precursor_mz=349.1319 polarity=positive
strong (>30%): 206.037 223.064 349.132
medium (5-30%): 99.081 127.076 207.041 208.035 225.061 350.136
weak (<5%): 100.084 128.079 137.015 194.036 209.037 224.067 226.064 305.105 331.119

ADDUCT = [M+H]+
FORMULA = C18H21ClN2O3
NAME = N-{[5-(4-chlorophenyl)-4-methyl-1,3-oxazol-2-yl]methyl}-2-methyloxane-3-carboxamide
SMILES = Cc1nc(CNC(=O)C2CCCOC2C)oc1-c1ccc(Cl)cc1
INSTRUMENT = Bruker timsTOF Pro 2
COLLISION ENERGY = 20 eV
CCS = 188.3
